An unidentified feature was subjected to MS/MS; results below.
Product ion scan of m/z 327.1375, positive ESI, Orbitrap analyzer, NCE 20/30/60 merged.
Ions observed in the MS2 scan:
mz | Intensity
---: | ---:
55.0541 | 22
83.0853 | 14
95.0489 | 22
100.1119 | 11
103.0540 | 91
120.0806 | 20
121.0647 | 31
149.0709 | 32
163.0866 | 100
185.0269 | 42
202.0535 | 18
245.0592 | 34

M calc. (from [M+H]+): 327.1375 - 1.0073 = 326.1302 Da
Of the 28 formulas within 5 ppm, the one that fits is C15H22N2O4S (+0.6 ppm, RDBE 6).
Fragment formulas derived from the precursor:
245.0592 C9H13N2O4S+, loss of C6H10
185.0269 C8H9O3S+, loss of C7H14N2O
121.0647 C8H9O+, loss of C7H14N2O3S
103.0540 C8H7+, loss of C7H16N2O4S
55.0541 C4H7+, loss of C11H16N2O4S
Which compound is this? Hydroxyhexamide, C15H22N2O4S, SMILES S(=O)(=O)(NC(=O)NC1CCCCC1)c1ccc(C(C)O)cc1.
Ontology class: Benzenoids > Benzene and substituted derivatives > Benzenesulfonamides
